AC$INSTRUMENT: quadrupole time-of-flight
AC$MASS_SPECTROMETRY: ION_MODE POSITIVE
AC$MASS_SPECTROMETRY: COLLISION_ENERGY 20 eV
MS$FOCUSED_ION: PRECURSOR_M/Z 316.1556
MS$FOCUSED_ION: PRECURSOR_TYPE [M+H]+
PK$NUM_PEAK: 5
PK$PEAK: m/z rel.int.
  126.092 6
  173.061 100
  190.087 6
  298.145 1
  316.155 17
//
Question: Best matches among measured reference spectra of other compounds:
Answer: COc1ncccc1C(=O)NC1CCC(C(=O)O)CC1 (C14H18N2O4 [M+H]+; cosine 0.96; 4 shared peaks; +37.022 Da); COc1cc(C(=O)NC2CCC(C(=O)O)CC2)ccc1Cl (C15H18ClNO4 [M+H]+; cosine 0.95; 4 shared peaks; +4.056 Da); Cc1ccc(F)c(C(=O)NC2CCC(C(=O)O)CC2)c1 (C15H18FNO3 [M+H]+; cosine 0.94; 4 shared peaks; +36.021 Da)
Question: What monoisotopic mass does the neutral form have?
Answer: 315.1471
Question: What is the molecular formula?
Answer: C18H21NO4
Question: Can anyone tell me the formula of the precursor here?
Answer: C18H22NO4+
Question: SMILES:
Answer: c1cc(CC)cc2c(C(=O)NC3CCC(C(=O)O)CC3)coc12
Question: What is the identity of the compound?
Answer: 4-(5-ethyl-1-benzofuran-3-amido)cyclohexane-1-carboxylic acid
